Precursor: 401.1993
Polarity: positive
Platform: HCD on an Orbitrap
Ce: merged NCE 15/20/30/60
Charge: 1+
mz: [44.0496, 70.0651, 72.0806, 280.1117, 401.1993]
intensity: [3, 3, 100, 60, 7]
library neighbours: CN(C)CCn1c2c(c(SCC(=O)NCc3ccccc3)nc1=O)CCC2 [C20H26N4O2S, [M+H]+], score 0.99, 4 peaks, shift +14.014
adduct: [M+H]+
candidate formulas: C12H27F2N8O3P (+2.1 ppm), C17H33FO7S (-2.7 ppm), C21H28N4O2S (-3.2 ppm); 48 CHNOPSFCl formulas within 5 ppm
formula: C21H28N4O2S
fragments: 280.1117 C13H18N3O2S+; 72.0806 C4H10N+; 70.0651 C4H8N+
smiles: Cc1cccc(NC(=O)CSc2nc(=O)n(CCN(C)C)c3c2CCC3)c1C
